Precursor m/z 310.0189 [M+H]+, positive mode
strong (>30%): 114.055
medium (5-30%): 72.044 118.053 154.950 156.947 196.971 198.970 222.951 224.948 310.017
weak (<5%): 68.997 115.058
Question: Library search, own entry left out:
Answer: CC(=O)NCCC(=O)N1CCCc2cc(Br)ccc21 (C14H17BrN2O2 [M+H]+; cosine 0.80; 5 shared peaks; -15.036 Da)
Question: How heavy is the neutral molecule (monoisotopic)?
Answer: 309.0113
Question: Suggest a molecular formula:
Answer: C12H12BrN3O2
Question: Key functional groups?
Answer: amide; benzene ring; aryl bromide
Question: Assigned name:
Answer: 2-[3-(3-bromophenyl)-1,2,4-oxadiazol-5-yl]-N-ethylacetamide
Question: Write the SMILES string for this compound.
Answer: CCNC(=O)Cc1nc(-c2cccc(Br)c2)no1
Question: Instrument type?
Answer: Bruker timsTOF Pro 2
Question: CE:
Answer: stepped 20/40/60 eV
Question: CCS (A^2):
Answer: 163.4
